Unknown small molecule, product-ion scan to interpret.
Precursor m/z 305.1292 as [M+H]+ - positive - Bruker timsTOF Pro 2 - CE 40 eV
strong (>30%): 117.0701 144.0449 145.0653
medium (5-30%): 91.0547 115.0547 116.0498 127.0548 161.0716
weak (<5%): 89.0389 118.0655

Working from [M+H]+: M = 305.1292 - 1.0073 = 304.1219 Da.
Note: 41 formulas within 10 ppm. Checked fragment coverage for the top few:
C16H17FN2O3 -1.3 ppm, 100%
C19H16N2O2 +2.5 ppm, 100%
C12H13FN8O +7.5 ppm, 100%
C16H20N2O2S -8.6 ppm, 100%
Fragment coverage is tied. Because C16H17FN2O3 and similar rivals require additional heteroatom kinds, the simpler C19H16N2O2 is chosen (+2.5 ppm; RDBE 13).
Here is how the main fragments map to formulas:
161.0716 C9H9N2O+, loss of C10H8O
145.0653 C10H9O+, loss of C9H8N2O
144.0449 C9H6NO+, loss of C10H11NO
127.0548 C10H7+, loss of C9H10N2O2
117.0701 C9H9+, loss of C10H8N2O2
116.0498 C8H6N+, loss of C11H11NO2
115.0547 C9H7+, loss of C10H10N2O2
91.0547 C7H7+, loss of C12H10N2O2; benzyl/tropylium
Candidate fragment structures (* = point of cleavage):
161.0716 *NC(=O)c1ccc(CC#N)cc1
145.0653 *CCc1cc2ccccc2o1
144.0449 *C(=O)c1ccc(CC#N)cc1
116.0498 *c1ccc(CC#N)cc1
Conclusion: N-[2-(1-benzofuran-2-yl)ethyl]-4-(cyanomethyl)benzamide, C19H16N2O2, N#CCc1ccc(C(=O)NCCc2cc3ccccc3o2)cc1.
